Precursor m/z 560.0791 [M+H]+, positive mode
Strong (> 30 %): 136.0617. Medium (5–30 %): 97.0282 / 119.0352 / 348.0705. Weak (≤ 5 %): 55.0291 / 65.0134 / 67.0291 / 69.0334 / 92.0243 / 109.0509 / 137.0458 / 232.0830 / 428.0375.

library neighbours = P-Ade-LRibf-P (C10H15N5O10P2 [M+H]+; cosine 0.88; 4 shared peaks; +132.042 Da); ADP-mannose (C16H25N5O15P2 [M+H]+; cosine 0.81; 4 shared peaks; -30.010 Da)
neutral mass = 559.0717
formula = C15H23N5O14P2
precursor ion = C15H24N5O14P2+
class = Purine ribonucleotides
np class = Carbohydrates; Nucleosides
groups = aldehyde; alcohol; phosphate; imidazole; pyrimidine
smiles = Nc1ncnc2c1ncn2C1OC(COP(=O)(O)OP(=O)(O)OCC(O)C(O)C(O)C=O)C(O)C1O
name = Adenosine 5'-diphosphoribose
instrument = Orbitrap ID-X, MSn scans merged into one pseudo-MS2
collision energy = NCE 15/20/40/60 merged
